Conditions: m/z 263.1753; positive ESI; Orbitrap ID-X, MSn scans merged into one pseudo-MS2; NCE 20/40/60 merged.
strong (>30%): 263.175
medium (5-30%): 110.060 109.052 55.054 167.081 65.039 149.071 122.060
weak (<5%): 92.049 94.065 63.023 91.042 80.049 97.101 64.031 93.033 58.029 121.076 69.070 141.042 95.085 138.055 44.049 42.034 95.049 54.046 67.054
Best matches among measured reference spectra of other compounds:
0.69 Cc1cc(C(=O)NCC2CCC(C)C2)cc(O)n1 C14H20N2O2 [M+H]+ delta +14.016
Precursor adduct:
[M+H]+
Formulas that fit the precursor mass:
C15H22N2O2 (-0.4 ppm), C10H23ClN6 (+2.9 ppm), C8H22N8S (-3.0 ppm), C12H23FN2O3 (-4.8 ppm)
Top-ranked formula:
C15H22N2O2
Note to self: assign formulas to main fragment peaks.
167.081 C8H11N2O2+, 149.071 C8H9N2O+, 110.060 C6H8NO+, 109.052 C6H7NO+, 94.065 C6H8N+, 92.049 C6H6N+, 65.039 C5H5+, 55.054 C4H7+
Best-matching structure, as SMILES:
Cc1cc(C(=O)N(C)CC2CCCCC2)cc(=O)[nH]1
